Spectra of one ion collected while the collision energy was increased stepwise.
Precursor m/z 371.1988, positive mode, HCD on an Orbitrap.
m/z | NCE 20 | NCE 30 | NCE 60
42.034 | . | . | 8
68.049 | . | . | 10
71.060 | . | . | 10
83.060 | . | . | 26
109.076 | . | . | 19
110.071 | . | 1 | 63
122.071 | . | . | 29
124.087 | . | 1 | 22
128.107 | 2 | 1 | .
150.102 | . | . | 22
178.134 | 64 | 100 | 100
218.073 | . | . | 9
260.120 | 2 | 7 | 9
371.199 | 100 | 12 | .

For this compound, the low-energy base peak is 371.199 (C19H24FN6O+) and the high-energy base peak is 178.134 (C10H16N3+).
Q: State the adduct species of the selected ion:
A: [M+H]+
Q: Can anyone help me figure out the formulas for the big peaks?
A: 178.134 C10H16N3+, 150.102 C8H12N3+, 124.087 C6H10N3+, 122.071 C6H8N3+, 110.071 C5H8N3+, 109.076 C6H9N2+, 83.060 C4H7N2+, 68.049 C4H6N+
Q: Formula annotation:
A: C19H23FN6O
Q: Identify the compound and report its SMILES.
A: c1(OC)ccc2c(NC3CCCN(c4cc(C)nn4C)C3)ncnc2c1F
